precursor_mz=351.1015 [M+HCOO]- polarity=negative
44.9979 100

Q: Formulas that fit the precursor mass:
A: C14H20ClFO4 (-0.4 ppm), C15H18N2O3S (-1.7 ppm), C8H15FN8O2S (+3.4 ppm), C16H19O4P (+3.9 ppm), C15H16ClFN4 (-4.8 ppm); 29 CHNOPSFCl formulas within 5 ppm
Q: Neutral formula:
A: C15H18N2O3S
Q: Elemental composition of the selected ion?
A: C16H19N2O5S-
Q: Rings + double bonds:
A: 8
Q: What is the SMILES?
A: CC(C)CS(=O)(=O)C1CN(C(=O)c2ccc(C#N)cc2)C1
Q: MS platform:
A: Orbitrap ID-X
Q: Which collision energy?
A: 20% (normalized)
